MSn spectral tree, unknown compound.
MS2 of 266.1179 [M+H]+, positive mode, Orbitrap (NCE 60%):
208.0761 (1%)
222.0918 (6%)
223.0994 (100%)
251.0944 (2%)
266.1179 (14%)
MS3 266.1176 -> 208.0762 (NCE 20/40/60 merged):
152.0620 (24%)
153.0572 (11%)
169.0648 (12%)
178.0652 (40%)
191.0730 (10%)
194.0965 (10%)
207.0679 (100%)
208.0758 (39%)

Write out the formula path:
C17H16NO2+ -(C3H6O)-> C14H10NO+
{"formula": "C17H15NO2", "class": "Phenylquinolines", "smiles": "Oc1ccc(-c2ccnc3cc(OC)ccc23)cc1C"}
